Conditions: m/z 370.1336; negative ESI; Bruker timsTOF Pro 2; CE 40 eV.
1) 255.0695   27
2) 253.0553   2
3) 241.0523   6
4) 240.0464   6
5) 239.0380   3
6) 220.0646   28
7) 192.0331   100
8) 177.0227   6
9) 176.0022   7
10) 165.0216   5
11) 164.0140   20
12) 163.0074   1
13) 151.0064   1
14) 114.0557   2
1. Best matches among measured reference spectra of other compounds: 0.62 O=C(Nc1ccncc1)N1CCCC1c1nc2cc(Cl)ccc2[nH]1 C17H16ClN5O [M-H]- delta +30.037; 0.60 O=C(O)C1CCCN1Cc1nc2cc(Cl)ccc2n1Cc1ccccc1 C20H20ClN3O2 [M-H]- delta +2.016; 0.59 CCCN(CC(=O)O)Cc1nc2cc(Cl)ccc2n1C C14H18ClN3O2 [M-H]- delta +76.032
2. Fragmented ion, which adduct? [M-H]-
3. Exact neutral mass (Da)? 371.1401
4. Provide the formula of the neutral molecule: C20H22ClN3O2
5. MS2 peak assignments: 255.0695 C15H12ClN2-; 220.0646 C11H11ClN3-; 192.0331 C9H7ClN3-
6. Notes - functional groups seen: carboxylic acid; tertiary amine; benzene ring; imidazole; aryl chloride
7. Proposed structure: n1(Cc2ccccc2)c(CN(CC(=O)O)C(C)C)nc2cc(Cl)ccc21
